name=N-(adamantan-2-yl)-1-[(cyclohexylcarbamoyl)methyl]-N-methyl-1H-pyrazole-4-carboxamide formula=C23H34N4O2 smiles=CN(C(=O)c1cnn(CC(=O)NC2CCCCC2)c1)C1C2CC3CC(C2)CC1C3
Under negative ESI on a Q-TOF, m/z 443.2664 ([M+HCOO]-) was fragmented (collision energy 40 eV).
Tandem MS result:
strong (>30%): 272.177 [C16H22N3O-] 397.261 [C23H33N4O2-]
medium (5-30%): 107.024 [C5H3N2O-] 188.145 245.166
weak (<5%): 370.250 [C22H32N3O2-]
Ion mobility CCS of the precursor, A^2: 210.6
